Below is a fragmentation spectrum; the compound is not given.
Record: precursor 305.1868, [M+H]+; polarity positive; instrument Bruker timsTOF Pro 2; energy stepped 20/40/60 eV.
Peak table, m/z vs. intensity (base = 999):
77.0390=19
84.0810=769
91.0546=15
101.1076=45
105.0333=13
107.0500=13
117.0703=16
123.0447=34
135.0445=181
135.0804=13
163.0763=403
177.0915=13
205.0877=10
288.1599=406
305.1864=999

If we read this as [M+H]+, the neutral should be 305.1868 - 1.0073 = 304.1795 Da.
Candidates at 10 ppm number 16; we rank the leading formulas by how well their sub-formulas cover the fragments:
C17H24N2O3 +2.7 ppm, 100%
C10H24N8OS +0.5 ppm, 98%
C12H25ClN6O +5.5 ppm, 95%
C11H25N6O2P +6.1 ppm, 68%
C10H21FN8O2 +7.8 ppm, 68%
Best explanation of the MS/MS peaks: C17H24N2O3 (+2.7 ppm, RDBE 7).
Proposed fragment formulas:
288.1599 C17H22NO3+, loss of ammonia (H3N)
163.0763 C10H11O2+, loss of C7H14N2O
135.0445 C8H7O2+, loss of C9H18N2O
101.1076 C5H13N2+, loss of C12H12O3
84.0810 C5H10N+, loss of C12H15NO3; tetrahydropyridinium (piperidine type)
Structure: c1cc(CCC(=O)N2CCCC(N)C2)cc2c1OCCCO2 (C17H24N2O3).
Mirror-image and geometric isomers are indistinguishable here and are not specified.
